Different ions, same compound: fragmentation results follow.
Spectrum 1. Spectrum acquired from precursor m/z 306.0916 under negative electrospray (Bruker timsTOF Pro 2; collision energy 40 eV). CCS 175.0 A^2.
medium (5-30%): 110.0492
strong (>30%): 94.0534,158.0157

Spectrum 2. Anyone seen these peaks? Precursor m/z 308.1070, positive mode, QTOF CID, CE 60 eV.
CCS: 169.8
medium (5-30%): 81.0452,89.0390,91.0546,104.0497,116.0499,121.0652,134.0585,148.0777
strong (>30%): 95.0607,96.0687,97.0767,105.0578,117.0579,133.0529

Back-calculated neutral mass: 307.0989 from 306.0916 as [M-H]-, 307.0997 from 308.1070 as [M+H]+.
formula	C14H17N3O3S
fragments	from the [M+H]+ precursor, 133.0529 C8H7NO+; 117.0579 C8H7N+; 105.0578 C7H7N+; 96.0687 C5H8N2+; 95.0607 C5H7N2+
smiles	COc1ccc2c(c1)CCN2S(=O)(=O)c1c(C)n[nH]c1C
name	1-[(3,5-dimethyl-1H-pyrazol-4-yl)sulfonyl]-5-methoxy-2,3-dihydro-1H-indole
